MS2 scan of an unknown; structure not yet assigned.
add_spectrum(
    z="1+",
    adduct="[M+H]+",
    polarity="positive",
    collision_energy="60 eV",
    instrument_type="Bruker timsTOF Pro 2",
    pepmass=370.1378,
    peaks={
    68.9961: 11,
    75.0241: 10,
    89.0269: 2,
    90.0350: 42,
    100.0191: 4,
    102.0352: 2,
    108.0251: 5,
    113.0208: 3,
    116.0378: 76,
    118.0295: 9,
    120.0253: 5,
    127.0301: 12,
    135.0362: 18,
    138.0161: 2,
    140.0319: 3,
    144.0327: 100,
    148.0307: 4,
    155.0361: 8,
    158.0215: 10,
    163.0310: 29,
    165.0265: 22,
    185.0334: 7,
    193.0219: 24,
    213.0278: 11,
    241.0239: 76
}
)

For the [M+H]+ case the neutral comes to 370.1378 - 1.0073 = 369.1305 Da.
Within 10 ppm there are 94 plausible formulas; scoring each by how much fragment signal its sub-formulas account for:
C18H22F2NO3P 0.0 ppm, 98%
C19H22ClF2NO2 -0.5 ppm, 96%
C17H18F3N3O3 +1.3 ppm, 100%
C15H23N5O2S2 +3.3 ppm, 96%
Parsimony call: C17H18F3N3O3 (+1.3 ppm, RDBE 9) beats C18H22F2NO3P, which covers the fragments equally but needs more heteroatom kinds.
Main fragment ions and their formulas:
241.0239 C10H4F3N2O2+, loss of C7H15NO
213.0278 C9H4F3N2O+, loss of C8H15NO2
185.0334 C10H5N2O2+, loss of C7H14F3NO
Formula C17H18F3N3O3 - structure CC1(CNC(=O)c2cccc(-c3noc(C(F)(F)F)n3)c2)CCOCC1.
